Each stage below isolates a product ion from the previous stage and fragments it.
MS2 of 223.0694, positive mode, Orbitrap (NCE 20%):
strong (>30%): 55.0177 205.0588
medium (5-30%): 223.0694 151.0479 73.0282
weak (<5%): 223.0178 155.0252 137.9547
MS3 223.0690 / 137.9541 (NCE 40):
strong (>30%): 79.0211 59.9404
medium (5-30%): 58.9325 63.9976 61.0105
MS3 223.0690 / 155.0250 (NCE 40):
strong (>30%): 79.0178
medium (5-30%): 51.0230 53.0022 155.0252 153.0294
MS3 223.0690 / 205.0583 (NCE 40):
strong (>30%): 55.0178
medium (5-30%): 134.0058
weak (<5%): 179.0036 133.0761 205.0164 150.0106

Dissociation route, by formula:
C8H10F3N2O2+, minus H2O gives C8H8F3N2O+
So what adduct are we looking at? [M+H]+
Formula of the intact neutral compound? C8H9F3N2O2
Structure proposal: Cc1cc(C(F)(F)F)nn1CCC(=O)O
Identify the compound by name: 3-[5-methyl-3-(trifluoromethyl)-1H-pyrazol-1-yl]propanoic acid
